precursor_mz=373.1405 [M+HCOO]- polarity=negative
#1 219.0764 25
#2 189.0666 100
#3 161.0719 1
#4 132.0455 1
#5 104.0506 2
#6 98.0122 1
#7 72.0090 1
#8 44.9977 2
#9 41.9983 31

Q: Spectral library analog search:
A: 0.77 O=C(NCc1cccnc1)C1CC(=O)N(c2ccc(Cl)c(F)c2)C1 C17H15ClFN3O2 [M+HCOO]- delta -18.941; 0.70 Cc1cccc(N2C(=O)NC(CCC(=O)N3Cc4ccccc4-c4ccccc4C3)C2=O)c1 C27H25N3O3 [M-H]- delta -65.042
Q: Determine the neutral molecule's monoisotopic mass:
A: 328.1423
Q: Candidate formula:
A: C18H20N2O4
Q: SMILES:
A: O=C(NC(CO)C(=O)NCc1ccccc1)OCc1ccccc1
Q: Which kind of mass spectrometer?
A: Orbitrap ID-X, MSn scans merged into one pseudo-MS2
Q: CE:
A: stepped or merged NCE 15/20/40/60
